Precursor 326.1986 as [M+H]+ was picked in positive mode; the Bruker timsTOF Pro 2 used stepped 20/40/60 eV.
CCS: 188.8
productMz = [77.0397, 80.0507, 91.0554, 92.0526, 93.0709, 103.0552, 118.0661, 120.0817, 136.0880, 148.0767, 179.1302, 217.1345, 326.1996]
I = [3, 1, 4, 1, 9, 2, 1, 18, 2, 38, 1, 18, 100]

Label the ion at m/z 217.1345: C13H17N2O+. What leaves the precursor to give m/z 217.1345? C5H7N3. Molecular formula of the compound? C18H23N5O. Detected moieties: amide, aniline nitrogen, pyridine, piperazine, pyrimidine. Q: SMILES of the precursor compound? CCc1ccc(C(=O)N2CCN(c3ccnc(C)n3)CC2)c(C)n1.
